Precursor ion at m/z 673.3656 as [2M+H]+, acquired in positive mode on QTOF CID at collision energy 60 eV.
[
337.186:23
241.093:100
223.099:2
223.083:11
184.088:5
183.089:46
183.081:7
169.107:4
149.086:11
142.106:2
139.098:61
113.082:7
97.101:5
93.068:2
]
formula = C16H24N4O4
precursor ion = C32H49N8O8+
smiles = Cc1nnc2n1CC(C(=O)O)N(C(=O)COC1CCCCC1C)C2
